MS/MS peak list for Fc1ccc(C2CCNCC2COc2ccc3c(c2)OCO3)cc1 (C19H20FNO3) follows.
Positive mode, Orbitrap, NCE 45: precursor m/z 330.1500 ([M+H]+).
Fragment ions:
mz = 192.1186,163.0919,151.0390,123.0603,109.0447,70.0649,56.0494,44.0494
abundance = 278,98,113,116,83,999,81,482
assignment = C12H15FN+,C11H12F+,C8H7O3+,C8H8F+,C7H6F+,C4H8N+,C3H6N+,C2H6N+
